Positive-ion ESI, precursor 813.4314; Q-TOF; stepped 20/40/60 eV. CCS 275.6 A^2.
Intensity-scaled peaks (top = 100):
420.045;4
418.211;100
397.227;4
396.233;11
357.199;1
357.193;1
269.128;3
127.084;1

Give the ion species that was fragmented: [2M+Na]+. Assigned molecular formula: C23H29N3O3. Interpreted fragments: 418.211 C23H29N3NaO3+. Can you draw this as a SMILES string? Cc1nc(-c2ccccc2)oc1C(=O)N1CCC(NC(=O)CC2CCCC2)CC1.
